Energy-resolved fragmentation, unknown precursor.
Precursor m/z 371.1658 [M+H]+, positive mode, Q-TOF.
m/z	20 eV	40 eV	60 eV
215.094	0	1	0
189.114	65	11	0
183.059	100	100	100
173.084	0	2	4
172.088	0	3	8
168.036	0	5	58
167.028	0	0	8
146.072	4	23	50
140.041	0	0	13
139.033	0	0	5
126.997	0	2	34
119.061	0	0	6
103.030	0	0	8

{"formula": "C18H22N6OS", "smiles": "C1CN(c2ccc(C#N)cn2)CCN1C(=O)Nc1ncc(C(C)(C)C)s1"}
